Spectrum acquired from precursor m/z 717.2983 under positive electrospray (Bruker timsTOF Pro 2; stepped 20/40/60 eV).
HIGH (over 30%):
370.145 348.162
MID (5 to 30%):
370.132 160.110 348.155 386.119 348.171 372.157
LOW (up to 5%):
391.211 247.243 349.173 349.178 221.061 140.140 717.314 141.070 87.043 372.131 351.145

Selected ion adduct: [2M+Na]+. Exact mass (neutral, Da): 347.1555. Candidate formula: C19H25NO3S. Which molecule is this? 1-(decahydroquinolin-1-yl)-2-(2,3-dihydro-1,4-benzodioxin-6-ylsulfanyl)ethan-1-one. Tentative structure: O=C(CSc1ccc2c(c1)OCCO2)N1CCCC2CCCCC21.
